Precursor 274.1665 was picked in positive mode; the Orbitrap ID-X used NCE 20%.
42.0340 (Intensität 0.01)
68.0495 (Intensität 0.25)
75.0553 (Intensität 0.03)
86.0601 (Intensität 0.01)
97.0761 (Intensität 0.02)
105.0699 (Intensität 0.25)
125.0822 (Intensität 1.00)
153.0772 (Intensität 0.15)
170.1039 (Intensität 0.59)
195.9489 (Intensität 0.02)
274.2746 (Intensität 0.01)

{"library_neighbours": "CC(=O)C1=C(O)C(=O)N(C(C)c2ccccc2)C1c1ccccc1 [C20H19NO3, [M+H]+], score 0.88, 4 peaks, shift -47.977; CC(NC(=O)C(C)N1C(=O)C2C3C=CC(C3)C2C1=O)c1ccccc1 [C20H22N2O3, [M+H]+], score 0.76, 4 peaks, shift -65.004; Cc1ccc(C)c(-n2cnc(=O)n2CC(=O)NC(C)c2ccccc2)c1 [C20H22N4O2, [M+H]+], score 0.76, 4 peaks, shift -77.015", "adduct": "[M+H]+", "formula": "C14H19N5O", "fragments": "170.1039 C6H12N5O+; 153.0772 C6H9N4O+; 125.0822 C5H9N4+; 105.0699 C8H9+; 75.0553 C2H7N2O+", "smiles": "CC(c1ccccc1)N(CC(N)=O)Cc1cn(C)nn1"}
